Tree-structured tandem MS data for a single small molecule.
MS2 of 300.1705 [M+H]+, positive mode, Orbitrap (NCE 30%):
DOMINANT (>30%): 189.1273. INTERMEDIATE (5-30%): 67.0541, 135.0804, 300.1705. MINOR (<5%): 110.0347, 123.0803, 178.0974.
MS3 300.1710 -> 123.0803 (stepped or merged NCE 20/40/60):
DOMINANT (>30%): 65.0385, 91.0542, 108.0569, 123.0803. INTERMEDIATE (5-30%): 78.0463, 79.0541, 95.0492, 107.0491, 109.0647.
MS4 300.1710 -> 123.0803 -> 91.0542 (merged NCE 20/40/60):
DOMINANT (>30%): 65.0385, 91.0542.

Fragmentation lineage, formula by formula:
C17H22N3O2+ -(C9H11N3O)-> C8H11O+ -(CH4O)-> C7H7+
Q: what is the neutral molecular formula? C17H21N3O2. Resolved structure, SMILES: COc1cc(C2(C(=O)Nc3cn[nH]c3)CCCC2)ccc1C.
